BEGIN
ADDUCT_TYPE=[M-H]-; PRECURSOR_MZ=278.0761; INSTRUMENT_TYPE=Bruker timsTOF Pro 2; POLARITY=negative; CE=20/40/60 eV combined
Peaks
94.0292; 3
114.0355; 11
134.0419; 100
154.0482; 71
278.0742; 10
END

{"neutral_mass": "279.0831", "formula": "C10H12F3N3O3", "groups": "carboxylic acid; amide; pyrazole; trifluoromethyl", "smiles": "CC(CC(=O)Nc1ccn(CC(=O)O)n1)C(F)(F)F", "name": "2-[3-(4,4,4-trifluoro-3-methylbutanamido)-1H-pyrazol-1-yl]acetic acid"}
